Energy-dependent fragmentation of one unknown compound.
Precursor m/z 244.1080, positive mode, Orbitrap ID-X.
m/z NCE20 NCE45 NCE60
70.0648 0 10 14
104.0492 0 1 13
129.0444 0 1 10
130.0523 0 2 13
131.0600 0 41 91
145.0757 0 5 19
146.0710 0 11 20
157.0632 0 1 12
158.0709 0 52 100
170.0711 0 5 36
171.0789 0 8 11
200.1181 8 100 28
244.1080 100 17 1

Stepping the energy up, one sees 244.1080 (C13H14N3O2+) lose its lead to 158.0709 (C9H8N3+).
{"adduct": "[M+H]+", "fragments": "200.1181 C12H14N3+; 171.0789 C10H9N3+; 170.0711 C10H8N3+; 158.0709 C9H8N3+; 157.0632 C9H7N3+; 146.0710 C8H8N3+; 131.0600 C8H7N2+; 130.0523 C8H6N2+", "formula": "C13H13N3O2", "smiles": "c1nc(N2CCCC2C(=O)O)c2ccccc2n1"}
